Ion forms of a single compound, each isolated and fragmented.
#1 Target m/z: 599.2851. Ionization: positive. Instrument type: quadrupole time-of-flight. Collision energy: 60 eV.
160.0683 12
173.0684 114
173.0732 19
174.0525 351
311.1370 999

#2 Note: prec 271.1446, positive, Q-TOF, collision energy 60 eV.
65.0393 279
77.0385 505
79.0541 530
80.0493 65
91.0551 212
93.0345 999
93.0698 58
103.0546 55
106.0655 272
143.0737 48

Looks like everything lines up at 288.1479 from 599.2851 as [2M+Na]+; 288.1479 from 271.1446 as [M+H-H2O]+ neutral.
Formula	C16H20N2O3
Fragments	from the [M+H-H2O]+ precursor, 106.0655 C7H8N+; 93.0345 C6H5O+; 79.0541 C6H7+; 77.0385 C6H5+; 65.0393 C5H5+
Smiles	CCc1cccc(C(=O)NC2C3CCC(C3)C2C(=O)O)n1
